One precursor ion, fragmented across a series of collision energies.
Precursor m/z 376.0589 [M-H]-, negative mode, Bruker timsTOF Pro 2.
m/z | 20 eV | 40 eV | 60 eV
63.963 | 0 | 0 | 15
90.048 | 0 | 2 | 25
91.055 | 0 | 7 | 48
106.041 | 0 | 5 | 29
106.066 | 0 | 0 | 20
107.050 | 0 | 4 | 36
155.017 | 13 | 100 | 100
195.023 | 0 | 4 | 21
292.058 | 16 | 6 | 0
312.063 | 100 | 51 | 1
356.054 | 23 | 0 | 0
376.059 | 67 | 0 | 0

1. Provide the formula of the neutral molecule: C14H14F3N3O4S
2. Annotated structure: Cc1cc(S(=O)(=O)Nc2cc(C)n(CC(F)(F)F)n2)ccc1C(=O)O
